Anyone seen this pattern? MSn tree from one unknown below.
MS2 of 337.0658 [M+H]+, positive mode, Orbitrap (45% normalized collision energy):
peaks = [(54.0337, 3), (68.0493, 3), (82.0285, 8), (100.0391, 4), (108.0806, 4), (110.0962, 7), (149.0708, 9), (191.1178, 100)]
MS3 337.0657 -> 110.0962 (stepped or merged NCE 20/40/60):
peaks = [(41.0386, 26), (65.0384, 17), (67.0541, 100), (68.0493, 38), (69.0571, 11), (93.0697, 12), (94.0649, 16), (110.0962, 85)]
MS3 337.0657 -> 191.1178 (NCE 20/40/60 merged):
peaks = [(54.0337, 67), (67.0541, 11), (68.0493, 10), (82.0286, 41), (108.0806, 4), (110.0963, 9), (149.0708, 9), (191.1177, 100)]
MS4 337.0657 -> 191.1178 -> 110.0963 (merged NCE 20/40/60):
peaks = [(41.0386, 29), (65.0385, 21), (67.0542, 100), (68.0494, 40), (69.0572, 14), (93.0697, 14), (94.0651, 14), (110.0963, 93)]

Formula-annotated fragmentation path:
C14H18BrN4O+ -(C7H6BrN3O)-> C7H12N+
C14H18BrN4O+ -(C3H3BrN2)-> C11H15N2O+ -(C4H3NO)-> C7H12N+
State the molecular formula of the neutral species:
C14H17BrN4O
Connectivity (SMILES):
Brc1cnn(C2CC3CCC(C2)N3Cc2cocn2)c1
